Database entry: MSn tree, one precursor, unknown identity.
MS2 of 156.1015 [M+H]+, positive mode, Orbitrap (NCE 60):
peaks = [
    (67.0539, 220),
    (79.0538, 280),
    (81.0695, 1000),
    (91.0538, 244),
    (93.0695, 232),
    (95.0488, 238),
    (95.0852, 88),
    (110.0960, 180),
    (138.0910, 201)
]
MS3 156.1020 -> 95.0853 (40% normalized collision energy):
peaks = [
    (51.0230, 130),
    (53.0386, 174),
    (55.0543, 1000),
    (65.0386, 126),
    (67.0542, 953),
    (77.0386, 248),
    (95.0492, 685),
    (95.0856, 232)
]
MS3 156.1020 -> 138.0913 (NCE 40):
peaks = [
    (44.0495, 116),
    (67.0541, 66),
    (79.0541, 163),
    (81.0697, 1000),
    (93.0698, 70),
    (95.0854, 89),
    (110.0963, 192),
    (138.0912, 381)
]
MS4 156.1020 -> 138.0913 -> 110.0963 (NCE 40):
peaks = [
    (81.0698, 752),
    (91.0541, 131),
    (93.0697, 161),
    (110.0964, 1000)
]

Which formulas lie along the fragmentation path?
C8H14NO2+ -(CH3NO2)-> C7H11+
C8H14NO2+ -(H2O)-> C8H12NO+ -(CO)-> C7H12N+
formula	C8H13NO2
smiles	O=C(O)C1C2CCC1CNC2
name	3-AZABICYCLO[3.2.1]OCTANE-8-CARBOXYLIC ACID
